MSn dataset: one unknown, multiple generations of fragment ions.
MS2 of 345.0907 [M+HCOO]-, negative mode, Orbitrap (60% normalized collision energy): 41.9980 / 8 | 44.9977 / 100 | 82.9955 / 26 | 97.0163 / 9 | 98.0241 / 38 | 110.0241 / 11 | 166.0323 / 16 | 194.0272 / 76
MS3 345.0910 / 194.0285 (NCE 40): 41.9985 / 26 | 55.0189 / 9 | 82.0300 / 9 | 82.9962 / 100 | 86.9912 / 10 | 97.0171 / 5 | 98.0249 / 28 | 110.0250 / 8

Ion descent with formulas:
C17H17N2O4S-, minus C8H9NO2 gives C9H8NO2S-
Question: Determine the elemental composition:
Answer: C16H16N2O2S
Question: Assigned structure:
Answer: O=C(NCc1cccs1)C1CC(=O)N(c2ccccc2)C1
